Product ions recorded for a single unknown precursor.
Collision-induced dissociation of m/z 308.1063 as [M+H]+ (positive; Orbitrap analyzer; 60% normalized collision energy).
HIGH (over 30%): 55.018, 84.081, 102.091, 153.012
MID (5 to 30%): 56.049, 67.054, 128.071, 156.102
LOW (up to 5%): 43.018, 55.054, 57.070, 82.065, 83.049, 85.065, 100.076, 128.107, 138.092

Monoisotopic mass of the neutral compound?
307.0991
Precursor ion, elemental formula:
C14H18N3O3S+
List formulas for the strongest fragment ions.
156.102 C8H14NO2+; 153.012 C6H5N2OS+; 102.091 C5H12NO+; 84.081 C5H10N+; 55.018 C3H3O+
Formula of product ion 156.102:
C8H14NO2+
Which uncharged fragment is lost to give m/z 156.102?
C6H4N2OS
What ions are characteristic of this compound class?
57.070 = butyl cation
Assigned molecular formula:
C14H17N3O3S
RDBE:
8
Which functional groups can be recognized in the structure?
amide, alcohol, pyrrolidine, thiophene, pyrimidine
Name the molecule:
3-{3-[3-(hydroxymethyl)pyrrolidin-1-yl]-3-oxopropyl}-3H,4H-thieno[2,3-d]pyrimidin-4-one
Candidate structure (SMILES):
O=C(CCn1cnc2sccc2c1=O)N1CCC(CO)C1
